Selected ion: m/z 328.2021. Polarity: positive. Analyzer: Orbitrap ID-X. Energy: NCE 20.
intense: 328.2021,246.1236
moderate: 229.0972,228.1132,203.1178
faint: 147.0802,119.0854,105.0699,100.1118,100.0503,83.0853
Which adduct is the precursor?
[M+H]+
Candidate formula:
C19H25N3O2
Candidate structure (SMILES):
n1oc(CCc2cccc(C)c2)nc1CC(=O)NC1CCCCC1
Substance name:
N-cyclohexyl-2-{5-[2-(3-methylphenyl)ethyl]-1,2,4-oxadiazol-3-yl}acetamide
